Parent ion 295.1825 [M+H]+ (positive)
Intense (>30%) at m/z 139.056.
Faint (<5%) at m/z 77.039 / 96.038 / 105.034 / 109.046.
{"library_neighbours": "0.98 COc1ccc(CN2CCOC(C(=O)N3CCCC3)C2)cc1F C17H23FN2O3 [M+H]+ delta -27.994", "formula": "C16H23FN2O2", "fragments": "139.056 C8H8FO+", "rdbe": "6", "smiles": "COc1ccc(CN2CCCC(CC(N)=O)CC2)cc1F", "instrument": "Bruker timsTOF Pro 2", "collision_energy": "40 eV", "ccs": "168.5"}
